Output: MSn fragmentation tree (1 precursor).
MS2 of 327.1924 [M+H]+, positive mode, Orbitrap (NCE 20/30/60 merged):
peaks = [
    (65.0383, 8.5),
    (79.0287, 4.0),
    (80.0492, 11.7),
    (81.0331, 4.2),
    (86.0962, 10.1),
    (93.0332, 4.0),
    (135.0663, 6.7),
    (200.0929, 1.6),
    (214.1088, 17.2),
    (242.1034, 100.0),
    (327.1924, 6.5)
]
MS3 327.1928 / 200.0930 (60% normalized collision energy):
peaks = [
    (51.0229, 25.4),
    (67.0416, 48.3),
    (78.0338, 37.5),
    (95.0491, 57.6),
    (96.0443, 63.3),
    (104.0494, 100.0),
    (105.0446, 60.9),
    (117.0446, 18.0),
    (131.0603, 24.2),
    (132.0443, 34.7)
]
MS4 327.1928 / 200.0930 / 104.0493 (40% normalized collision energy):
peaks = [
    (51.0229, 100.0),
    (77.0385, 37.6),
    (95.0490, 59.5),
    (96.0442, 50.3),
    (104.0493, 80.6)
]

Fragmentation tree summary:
C17H23N6O+, minus C7H13NO gives C10H10N5+, minus C3H4N4 gives C7H6N+
FORMULA: C17H22N6O
SMILES: C1CCCN(C(CNc2ccc3nnc(C)n3n2)c2ccco2)C1
